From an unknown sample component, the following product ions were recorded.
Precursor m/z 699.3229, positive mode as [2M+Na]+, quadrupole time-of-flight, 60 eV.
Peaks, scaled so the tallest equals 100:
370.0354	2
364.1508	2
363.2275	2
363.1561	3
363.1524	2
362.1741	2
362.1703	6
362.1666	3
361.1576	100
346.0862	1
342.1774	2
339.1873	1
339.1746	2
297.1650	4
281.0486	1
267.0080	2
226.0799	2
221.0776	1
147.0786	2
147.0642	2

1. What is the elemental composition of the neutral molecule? C17H26N2O3S
2. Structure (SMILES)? CC(=O)N1CCC(CN(C)S(=O)(=O)c2ccccc2C(C)C)C1
